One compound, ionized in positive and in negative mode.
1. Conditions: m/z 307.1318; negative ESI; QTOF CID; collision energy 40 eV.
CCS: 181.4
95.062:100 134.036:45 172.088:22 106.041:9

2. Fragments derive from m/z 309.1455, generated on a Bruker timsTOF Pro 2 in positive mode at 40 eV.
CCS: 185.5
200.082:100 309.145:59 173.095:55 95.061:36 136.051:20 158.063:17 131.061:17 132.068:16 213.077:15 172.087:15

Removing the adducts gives 308.1391 from 307.1318 as [M-H]-, 308.1382 from 309.1455 as [M+H]+.
Suggest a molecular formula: C16H16N6O. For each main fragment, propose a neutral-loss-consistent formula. from the [M-H]- precursor, 172.088 C10H10N3-, 134.036 C6H4N3O-, 106.041 C5H4N3-, 95.062 C5H7N2-. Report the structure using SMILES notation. Cc1cc(C)n(-c2ccc(C(=O)Nc3ccc(N)nc3)cn2)n1.
